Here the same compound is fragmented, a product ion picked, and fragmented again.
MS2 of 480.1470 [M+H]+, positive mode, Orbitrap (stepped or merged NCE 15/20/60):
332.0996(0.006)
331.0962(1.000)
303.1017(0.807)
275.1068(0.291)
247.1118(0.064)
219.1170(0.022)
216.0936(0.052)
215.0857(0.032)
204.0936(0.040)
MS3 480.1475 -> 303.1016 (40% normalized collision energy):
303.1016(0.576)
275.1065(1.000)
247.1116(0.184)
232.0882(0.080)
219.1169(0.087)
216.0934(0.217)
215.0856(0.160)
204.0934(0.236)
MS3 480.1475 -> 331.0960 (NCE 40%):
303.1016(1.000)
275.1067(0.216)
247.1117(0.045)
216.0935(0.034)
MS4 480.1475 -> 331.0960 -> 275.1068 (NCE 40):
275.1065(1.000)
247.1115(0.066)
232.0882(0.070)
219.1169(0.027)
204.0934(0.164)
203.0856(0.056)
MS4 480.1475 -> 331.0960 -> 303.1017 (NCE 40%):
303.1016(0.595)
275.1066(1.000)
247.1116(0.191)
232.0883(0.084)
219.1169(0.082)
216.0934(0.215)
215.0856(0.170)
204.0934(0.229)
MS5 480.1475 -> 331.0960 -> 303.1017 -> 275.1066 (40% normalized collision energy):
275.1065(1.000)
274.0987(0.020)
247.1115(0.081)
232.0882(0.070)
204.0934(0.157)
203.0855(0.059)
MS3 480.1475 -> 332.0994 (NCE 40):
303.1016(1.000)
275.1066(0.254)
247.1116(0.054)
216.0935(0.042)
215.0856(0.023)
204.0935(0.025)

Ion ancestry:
C26H26NO6S+ -(C6H11NO3S)-> C20H15O3+
C26H26NO6S+ -(C5H11NO2S)-> C21H15O4+ -(C2O2)-> C19H15O2+
C26H26NO6S+ -(C5H11NO2S)-> C21H15O4+ -(CO)-> C20H15O3+ -(CO)-> C19H15O2+
Formula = C26H25NO6S
Smiles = CSCCC(NC(=O)Cc1c(C)c2cc3c(-c4ccc(C)cc4)coc3cc2oc1=O)C(=O)O
Name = EiM07-29218
